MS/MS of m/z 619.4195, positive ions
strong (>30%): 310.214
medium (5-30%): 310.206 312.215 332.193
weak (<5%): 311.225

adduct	[2M+H]+
formula	C16H27N3O3
instrument	Bruker timsTOF Pro 2
collision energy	20 eV
ccs	261.0
